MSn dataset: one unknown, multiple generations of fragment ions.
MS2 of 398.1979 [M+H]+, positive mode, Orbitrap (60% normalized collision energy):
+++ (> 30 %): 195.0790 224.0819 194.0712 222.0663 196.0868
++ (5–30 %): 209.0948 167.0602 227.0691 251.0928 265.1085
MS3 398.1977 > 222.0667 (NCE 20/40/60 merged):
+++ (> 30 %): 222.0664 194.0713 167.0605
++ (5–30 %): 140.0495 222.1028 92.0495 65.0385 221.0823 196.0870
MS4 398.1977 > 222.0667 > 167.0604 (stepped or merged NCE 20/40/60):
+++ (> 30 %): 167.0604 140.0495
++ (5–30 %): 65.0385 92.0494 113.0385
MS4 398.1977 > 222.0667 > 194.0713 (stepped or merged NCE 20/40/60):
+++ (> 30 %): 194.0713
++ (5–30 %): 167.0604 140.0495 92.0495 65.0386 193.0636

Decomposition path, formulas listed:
C24H24N5O+ -(C11H16N2)-> C13H8N3O+ -(C2HNO)-> C11H7N2+
C24H24N5O+ -(C11H16N2)-> C13H8N3O+ -(CO)-> C12H8N3+
- Best-fit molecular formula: C24H23N5O
- Annotated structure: Cc1ccccc1N1CCN(C(=O)c2ccc(-n3cnc4ccccc43)nc2)CC1
